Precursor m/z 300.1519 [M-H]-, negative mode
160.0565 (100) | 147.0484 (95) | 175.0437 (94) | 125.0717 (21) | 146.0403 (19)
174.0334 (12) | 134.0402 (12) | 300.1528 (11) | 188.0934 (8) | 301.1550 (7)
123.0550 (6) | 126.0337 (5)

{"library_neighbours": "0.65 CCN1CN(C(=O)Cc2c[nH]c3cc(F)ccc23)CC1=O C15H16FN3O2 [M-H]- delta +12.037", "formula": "C17H20FN3O", "smiles": "O=C(Cc1c[nH]c2cc(F)ccc12)N(C1CC1)C1CCNC1", "instrument": "Bruker timsTOF Pro 2", "collision_energy": "40 eV", "ccs": "170.4"}
